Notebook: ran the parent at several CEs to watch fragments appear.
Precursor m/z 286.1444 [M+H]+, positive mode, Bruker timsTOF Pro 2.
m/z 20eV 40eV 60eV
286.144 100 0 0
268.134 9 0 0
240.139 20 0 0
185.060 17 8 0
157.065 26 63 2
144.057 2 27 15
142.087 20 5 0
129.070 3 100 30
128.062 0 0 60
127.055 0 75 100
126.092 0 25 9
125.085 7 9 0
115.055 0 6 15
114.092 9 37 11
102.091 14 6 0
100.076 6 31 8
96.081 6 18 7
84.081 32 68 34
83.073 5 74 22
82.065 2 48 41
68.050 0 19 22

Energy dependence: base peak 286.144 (C17H20NO3+) at low CE -> 127.055 (C10H7+) at high CE.
Q: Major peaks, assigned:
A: 240.139 C16H18NO+; 185.060 C12H9O2+; 157.065 C11H9O+; 144.057 C10H8O+; 142.087 C7H12NO2+; 129.070 C10H9+; 128.062 C10H8+; 127.055 C10H7+
Q: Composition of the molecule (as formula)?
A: C17H19NO3
Q: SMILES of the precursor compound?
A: O=C(COc1ccc2ccccc2c1)N1CCCC(O)C1
